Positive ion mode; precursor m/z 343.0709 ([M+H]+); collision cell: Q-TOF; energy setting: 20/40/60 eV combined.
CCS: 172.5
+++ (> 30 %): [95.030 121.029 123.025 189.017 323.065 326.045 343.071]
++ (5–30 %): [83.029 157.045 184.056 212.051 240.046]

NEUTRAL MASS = 342.0628
FRAGMENTS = 326.045 C15H8F4NO3+; 323.065 C15H10F3N2O3+; 240.046 C14H7FNO2+; 212.051 C13H7FNO+; 95.030 C6H4F+
NEUTRAL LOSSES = H3N (ammonia) to 326.045, FH (hydrogen fluoride) to 323.065
FORMULA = C15H10F4N2O3
GROUPS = amide, benzene ring, trifluoromethyl, aryl fluoride
SMILES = O=C(N)c1cc(NC(=O)c2ccccc2OC(F)(F)F)ccc1F
